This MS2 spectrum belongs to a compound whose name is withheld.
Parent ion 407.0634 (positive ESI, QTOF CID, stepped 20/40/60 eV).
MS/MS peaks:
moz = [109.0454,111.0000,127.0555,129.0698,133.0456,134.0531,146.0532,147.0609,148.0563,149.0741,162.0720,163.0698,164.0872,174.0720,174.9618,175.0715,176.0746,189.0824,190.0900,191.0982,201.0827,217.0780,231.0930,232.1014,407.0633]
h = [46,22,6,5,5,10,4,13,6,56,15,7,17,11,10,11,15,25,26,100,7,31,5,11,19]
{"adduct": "[M+H]+", "formula": "C19H16ClFN2O3S", "smiles": "C1(c2noc(CS(=O)(=O)c3ccc(Cl)cc3)n2)(c2cc(F)ccc2C)CC1"}
